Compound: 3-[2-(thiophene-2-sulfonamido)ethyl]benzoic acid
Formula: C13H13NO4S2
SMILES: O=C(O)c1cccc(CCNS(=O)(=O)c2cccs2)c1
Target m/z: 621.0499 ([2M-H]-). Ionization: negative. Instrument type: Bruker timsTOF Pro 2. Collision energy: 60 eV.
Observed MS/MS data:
Abundant [> 30 %]: m/z 202.069
Less abundant [5–30 %]: m/z 135.045 161.969 171.028 172.035 184.044 266.032 310.022
Low abundance [≤ 5 %]: m/z 91.056 146.958 173.043
CCS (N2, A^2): 227.9
